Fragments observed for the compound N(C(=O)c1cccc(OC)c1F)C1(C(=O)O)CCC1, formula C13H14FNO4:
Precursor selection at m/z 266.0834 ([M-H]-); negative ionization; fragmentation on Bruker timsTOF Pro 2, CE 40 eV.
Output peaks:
159.0323:100[C9H5NO2-] 105.0341:41[C7H5O-] 131.0378:34[C8H5NO-] 95.0303:29[C6H4F-] 125.0408:14[C7H6FO-] 75.0237:12[C6H3-] 91.0182:9[C6H3O-] 174.0569:9 186.0555:8[C11H8NO2-] 172.0413:8 178.0305:7[C9H5FNO2-] 149.0614:4 107.0489:4[C7H7O-] 133.0172:3[C7H3NO2-] 92.0261:3[C6H4O-] 96.0447:3[C5H6NO-]
